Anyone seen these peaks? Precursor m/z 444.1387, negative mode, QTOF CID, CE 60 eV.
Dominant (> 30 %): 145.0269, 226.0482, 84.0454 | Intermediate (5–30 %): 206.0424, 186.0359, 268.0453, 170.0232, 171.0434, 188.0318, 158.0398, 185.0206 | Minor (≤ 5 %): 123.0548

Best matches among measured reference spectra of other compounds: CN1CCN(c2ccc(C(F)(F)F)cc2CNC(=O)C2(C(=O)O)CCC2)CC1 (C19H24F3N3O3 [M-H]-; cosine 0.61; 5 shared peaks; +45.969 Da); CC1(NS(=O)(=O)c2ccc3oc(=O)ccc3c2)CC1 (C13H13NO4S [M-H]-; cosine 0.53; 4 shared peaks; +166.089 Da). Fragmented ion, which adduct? [M+HCOO]-. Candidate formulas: C18H20F3N3O4 (-0.2 ppm), C23H23ClFNO2 (+0.9 ppm), C13H21ClF3N7O2 (+1.9 ppm), C13H23F2N5O5S (+4.3 ppm), C13H21N9O4S (-8.1 ppm); 132 CHNOPSFCl formulas within 10 ppm. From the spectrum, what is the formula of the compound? C18H20F3N3O4. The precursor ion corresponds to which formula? C19H21F3N3O6-. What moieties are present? amide; alcohol; secondary amine; benzene ring; morpholine; trifluoromethyl. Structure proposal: Cc1oc(-c2cccc(C(F)(F)F)c2)nc1C(=O)NCC1(CO)COCCN1.
